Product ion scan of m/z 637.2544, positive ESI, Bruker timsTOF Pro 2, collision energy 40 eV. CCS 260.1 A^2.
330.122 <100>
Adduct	[2M+Na]+
Formula	C18H17N3O2
Fragments	330.122 C18H17N3NaO2+
